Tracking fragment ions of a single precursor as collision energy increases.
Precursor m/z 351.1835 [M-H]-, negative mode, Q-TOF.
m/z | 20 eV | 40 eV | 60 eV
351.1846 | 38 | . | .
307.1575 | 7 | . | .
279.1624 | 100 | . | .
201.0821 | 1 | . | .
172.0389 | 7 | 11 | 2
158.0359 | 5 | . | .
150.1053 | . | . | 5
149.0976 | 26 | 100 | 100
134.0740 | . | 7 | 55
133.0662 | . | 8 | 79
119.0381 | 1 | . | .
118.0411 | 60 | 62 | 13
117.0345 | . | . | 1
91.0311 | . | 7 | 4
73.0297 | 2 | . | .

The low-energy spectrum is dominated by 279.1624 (C17H19N4-), the high-energy spectrum by 149.0976 (C10H13O-).
Q: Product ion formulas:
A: 279.1624 C17H19N4-; 149.0976 C10H13O-; 134.0740 C7H8N3-; 133.0662 C9H9O-; 118.0411 C6H4N3-
Q: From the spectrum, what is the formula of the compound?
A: C20H24N4O2
Q: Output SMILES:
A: C(NC(=O)C(C)Oc1cccc(C(C)(C)C)c1)c1nnc2ccccn12
